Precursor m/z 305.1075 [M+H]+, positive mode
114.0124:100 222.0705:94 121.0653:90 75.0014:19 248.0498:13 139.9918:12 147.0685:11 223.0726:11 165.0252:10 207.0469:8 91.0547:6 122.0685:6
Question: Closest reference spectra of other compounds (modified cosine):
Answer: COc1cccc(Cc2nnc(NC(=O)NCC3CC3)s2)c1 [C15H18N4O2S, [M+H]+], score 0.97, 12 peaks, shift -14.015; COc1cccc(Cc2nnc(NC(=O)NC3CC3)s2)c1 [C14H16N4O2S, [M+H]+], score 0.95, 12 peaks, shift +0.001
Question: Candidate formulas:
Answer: C8H15F3N4O5 (+2.5 ppm), C14H16N4O2S (+2.7 ppm), C13H18ClFN2O3 (+4.0 ppm); 51 CHNOPSFCl formulas within 10 ppm
Question: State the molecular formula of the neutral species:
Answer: C14H16N4O2S
Question: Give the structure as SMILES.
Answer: C=CCNC(=O)Nc1nnc(Cc2cccc(OC)c2)s1
Question: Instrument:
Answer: Bruker timsTOF Pro 2
Question: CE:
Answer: 40 eV
Question: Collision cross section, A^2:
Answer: 174.6
